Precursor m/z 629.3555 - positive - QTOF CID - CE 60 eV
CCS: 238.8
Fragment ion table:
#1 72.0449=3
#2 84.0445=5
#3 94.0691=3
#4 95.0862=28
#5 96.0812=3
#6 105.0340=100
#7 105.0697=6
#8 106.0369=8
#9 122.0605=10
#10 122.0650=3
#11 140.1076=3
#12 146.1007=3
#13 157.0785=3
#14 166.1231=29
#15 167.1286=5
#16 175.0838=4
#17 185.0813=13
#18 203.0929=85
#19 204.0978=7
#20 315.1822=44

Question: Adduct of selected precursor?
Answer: [2M+H]+
Question: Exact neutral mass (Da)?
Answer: 314.1743
Question: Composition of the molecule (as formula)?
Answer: C17H22N4O2
Question: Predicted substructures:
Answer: amide, alcohol, benzene ring
Question: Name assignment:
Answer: rac-N-({1-[(1R,2R)-2-hydroxycycloheptyl]-1H-1,2,3-triazol-4-yl}methyl)benzamide
Question: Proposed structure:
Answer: O=C(NCc1cn(C2CCCCCC2O)nn1)c1ccccc1
